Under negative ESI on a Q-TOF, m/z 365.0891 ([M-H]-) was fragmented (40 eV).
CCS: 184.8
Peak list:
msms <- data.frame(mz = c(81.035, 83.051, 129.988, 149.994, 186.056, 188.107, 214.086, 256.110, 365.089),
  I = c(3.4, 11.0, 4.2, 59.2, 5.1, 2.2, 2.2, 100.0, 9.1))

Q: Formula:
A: C16H16F2N4O2S
Q: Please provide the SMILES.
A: O=C(Nc1nnc(C(F)F)s1)C(c1ccccc1)N1CCCCC1=O
